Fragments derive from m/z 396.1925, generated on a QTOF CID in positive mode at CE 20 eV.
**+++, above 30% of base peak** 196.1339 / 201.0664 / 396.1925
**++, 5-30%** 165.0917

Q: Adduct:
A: [M+H]+
Q: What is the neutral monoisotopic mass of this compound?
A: 395.1845
Q: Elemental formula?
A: C22H25N3O4
Q: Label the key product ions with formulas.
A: 201.0664 C11H9N2O2+; 196.1339 C11H18NO2+; 165.0917 C10H13O2+
Q: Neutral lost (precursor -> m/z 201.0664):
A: C11H17NO2
Q: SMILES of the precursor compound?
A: COc1ccc(CCN(C)C(=O)CCc2nc3ccccc3c(=O)[nH]2)cc1OC
